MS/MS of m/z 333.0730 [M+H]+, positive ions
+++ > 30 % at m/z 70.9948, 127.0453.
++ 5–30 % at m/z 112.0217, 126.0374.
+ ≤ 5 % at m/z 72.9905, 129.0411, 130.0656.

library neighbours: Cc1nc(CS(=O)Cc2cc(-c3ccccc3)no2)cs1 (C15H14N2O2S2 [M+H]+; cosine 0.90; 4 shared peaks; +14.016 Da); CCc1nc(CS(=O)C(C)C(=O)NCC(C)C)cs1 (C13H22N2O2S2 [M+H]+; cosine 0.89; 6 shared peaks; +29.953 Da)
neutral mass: 332.0653
formula: C16H16N2O2S2
fragments: 127.0453 C6H9NS+; 126.0374 C6H8NS+; 112.0217 C5H6NS+
groups: benzene ring, thiazole
smiles: CCc1nc(CS(=O)Cc2cc(-c3ccccc3)no2)cs1
instrument: Bruker timsTOF Pro 2
collision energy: 60 eV
ccs: 166.3
